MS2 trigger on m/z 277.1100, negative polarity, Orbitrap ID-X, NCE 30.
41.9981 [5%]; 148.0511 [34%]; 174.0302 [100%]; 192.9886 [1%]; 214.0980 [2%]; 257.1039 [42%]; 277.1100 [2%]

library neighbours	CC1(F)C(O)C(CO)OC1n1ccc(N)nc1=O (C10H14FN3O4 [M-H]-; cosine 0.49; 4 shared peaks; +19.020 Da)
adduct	[M-H]-
formula	C13H15FN4O2
neutral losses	FH (hydrogen fluoride) to 257.1039
rdbe	8
smiles	O=C1NCc2cc(NC(=O)N3CCCC(F)C3)cnc21
